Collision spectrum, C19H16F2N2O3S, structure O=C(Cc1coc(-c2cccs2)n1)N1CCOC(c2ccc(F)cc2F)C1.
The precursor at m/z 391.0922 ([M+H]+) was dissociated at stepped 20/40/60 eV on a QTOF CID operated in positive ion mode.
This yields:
109.0109:70 110.9902:30 127.0356:12[C7H5F2+] 136.0220:18[C7H6NS+] 141.0516:6[C8H7F2+] 153.0478:6 155.0552:6 156.0621:6[C8H8F2N+] 164.0171:22 182.0780:18[C10H10F2N+] 192.0118:13[C9H6NO2S+] 200.0887:44[C10H12F2NO+] 226.0680:7 235.0542:19 373.0824:21[C19H15F2N2O2S+] 391.0935:100[C19H17F2N2O3S+]
CCS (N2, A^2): 192.1
